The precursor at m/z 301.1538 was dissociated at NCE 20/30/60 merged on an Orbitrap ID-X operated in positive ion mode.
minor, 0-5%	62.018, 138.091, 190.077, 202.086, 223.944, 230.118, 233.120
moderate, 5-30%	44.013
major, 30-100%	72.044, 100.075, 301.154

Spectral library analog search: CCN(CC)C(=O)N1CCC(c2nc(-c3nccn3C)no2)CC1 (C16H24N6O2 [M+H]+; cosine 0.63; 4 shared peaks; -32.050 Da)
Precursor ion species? [M+H]+
Determine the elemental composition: C17H20N2O3
Give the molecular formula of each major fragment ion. 100.075 C5H10NO+, 72.044 C3H6NO+
Annotation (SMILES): CCN(CC)C(=O)Oc1cc(=O)n2c3c(cccc13)CCC2
